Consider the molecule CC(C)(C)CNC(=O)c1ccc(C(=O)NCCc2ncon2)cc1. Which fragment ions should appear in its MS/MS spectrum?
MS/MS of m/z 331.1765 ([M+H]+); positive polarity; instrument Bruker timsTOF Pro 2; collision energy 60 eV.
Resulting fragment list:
large [above 30% of base peak]: 103.018, 104.026, 105.057
medium [5-30%]: 75.022, 76.031, 77.038, 79.054, 120.045, 133.052, 134.061, 148.039, 175.100, 218.118
small [below 5%]: 74.014, 91.054, 92.049, 132.021, 132.045, 147.106, 162.055
Collision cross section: 192.2
